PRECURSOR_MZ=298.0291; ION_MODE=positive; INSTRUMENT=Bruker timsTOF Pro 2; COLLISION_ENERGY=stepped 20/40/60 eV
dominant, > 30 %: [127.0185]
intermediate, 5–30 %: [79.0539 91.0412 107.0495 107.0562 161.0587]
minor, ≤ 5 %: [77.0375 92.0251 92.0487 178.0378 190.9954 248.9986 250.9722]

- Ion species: [M+H]+
- What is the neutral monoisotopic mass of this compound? 297.0226
- Which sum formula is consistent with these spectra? C13H12ClNO3S
- Structurally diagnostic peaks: 77.0375 = phenyl
- Report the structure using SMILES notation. COc1cccc(S(=O)(=O)Nc2cccc(Cl)c2)c1
